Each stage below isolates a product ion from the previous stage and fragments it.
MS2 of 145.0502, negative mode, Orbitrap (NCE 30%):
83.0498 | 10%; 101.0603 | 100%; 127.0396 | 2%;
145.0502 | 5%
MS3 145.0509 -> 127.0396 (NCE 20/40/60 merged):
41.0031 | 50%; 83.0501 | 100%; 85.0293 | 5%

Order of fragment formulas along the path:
C6H9O4- -(H2O)-> C6H7O3-
{"adduct": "[M-H]-", "formula": "C6H10O4", "smiles": "CC(CC(=O)O)CC(=O)O", "name": "3-METHYLGLUTARIC ACID"}
